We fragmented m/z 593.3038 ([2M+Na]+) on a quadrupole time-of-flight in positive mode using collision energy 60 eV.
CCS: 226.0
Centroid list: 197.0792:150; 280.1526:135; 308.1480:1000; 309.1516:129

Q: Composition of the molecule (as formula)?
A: C14H23NO5
Q: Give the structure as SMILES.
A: C1CCOC1COC(C)C(=O)N1CCCC1(C)C(=O)O
